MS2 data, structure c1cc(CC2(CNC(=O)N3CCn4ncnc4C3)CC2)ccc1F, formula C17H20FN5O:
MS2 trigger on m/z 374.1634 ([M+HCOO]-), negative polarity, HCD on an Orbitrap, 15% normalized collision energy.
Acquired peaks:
ProductMz	rel. int.	Ion
328.1578	100	C17H19FN5O-
44.9977	52
123.0671	15	C5H7N4-
